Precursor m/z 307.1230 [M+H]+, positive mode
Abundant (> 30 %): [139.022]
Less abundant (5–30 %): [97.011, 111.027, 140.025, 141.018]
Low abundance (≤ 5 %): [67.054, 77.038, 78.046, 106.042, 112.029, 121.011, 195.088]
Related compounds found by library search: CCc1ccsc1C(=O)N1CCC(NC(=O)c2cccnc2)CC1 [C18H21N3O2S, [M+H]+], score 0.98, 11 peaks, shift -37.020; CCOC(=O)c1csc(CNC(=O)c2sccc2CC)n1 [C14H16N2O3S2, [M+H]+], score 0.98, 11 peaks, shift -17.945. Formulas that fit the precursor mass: C10H21ClF2N2O4 (-0.2 ppm), C14H18N4O2S (+2.2 ppm), C8H20F2N4O4S (-5.3 ppm), C8H18ClF3N6O (-8.3 ppm); 41 CHNOPSFCl formulas within 10 ppm. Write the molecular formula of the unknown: C14H18N4O2S. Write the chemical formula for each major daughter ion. 139.022 C7H7OS+; 111.027 C6H7S+; 97.011 C5H5S+. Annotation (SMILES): CCc1ccsc1C(=O)N1CCOC(c2nncn2C)C1. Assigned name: 4-(3-ethylthiophene-2-carbonyl)-2-(4-methyl-4H-1,2,4-triazol-3-yl)morpholine. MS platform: Bruker timsTOF Pro 2. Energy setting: 40 eV. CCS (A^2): 165.5.
